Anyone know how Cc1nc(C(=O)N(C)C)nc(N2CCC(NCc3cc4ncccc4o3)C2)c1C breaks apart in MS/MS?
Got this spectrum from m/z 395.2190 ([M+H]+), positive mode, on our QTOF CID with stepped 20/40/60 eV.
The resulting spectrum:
strong (>30%): 132.0453 395.2211
medium (5-30%): 104.0504
weak (<5%): 133.0527 174.1031 219.1248 247.1562 262.1673
